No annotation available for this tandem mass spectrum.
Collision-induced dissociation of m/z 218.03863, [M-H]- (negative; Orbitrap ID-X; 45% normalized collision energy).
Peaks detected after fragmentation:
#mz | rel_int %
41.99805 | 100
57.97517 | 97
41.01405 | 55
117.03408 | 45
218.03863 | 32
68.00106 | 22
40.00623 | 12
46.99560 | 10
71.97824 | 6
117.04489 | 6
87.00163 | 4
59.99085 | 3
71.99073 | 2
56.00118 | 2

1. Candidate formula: C10H9N3OS
2. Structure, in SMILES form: n1c(SC)[nH]nc(-c2ccccc2)c1=O
